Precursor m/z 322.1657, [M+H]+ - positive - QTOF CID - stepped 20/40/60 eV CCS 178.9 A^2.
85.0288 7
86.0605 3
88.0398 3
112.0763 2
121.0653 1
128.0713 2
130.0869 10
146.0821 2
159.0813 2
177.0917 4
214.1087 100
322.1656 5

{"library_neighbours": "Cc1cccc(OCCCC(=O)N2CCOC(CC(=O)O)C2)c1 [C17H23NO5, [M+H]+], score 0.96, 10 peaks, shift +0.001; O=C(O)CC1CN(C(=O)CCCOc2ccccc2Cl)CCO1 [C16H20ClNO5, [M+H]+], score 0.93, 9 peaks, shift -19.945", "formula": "C17H23NO5", "smiles": "Cc1ccccc1OCCCC(=O)N1CCOC(CC(=O)O)C1"}
